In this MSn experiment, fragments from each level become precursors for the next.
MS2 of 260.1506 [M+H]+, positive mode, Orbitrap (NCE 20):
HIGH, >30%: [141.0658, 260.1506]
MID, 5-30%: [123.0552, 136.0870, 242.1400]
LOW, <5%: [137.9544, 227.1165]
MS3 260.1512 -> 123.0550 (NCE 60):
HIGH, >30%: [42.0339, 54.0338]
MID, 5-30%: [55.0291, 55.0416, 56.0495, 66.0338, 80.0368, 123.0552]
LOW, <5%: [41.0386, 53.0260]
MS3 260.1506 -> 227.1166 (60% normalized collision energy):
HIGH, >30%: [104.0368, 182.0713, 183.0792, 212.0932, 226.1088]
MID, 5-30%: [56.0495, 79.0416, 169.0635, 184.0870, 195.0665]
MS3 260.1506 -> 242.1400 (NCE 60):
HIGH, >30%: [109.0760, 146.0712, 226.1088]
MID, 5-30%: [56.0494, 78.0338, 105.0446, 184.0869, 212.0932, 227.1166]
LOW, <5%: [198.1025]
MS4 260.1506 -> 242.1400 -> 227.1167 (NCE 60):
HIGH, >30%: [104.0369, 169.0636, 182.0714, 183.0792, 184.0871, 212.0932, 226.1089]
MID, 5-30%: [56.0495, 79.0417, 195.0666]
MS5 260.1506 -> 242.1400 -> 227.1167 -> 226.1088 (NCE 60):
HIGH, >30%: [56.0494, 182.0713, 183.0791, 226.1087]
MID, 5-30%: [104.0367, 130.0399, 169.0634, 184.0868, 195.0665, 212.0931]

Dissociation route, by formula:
C13H18N5O+ -(C7H11N3)-> C6H7N2O+
C13H18N5O+ -(CH5O)-> C12H13N5+
C13H18N5O+ -(H2O)-> C13H16N5+ -(CH3)-> C12H13N5+ -(H)-> C12H12N5+
{"formula": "C13H17N5O", "smiles": "Cc1cc(C(=O)Nc2cccnc2N(C)C)nn1C"}
